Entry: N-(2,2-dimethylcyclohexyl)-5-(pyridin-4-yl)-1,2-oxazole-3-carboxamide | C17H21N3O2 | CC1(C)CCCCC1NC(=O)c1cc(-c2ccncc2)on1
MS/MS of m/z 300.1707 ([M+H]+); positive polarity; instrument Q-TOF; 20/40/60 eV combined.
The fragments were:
79.0421:93[C5H5N+] 80.0495:36[C5H6N+] 92.0500:40[C6H6N+] 119.0611:155[C7H7N2+] 120.0447:32 147.0560:999[C8H7N2O+] 300.1713:501[C17H22N3O2+]
